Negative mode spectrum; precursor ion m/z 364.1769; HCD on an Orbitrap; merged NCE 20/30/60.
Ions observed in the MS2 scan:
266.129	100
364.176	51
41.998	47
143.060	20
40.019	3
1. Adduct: [M-H]-
2. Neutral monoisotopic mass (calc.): 365.1852
3. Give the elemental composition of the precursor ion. C20H22N5O2-
4. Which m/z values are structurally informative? 41.998 = cyanate
5. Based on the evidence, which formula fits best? C20H23N5O2
6. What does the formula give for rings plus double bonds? 12
7. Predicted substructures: amide, benzene ring, pyrazole
8. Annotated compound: N-[1-(3-ETHYL-1,2,4-OXADIAZOL-5-YL)CYCLOHEXYL]-3-PHENYL-1H-PYRAZOLE-5-CARBOXAMIDE
9. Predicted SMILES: CCc1noc(C2(NC(=O)c3cc(-c4ccccc4)n[nH]3)CCCCC2)n1
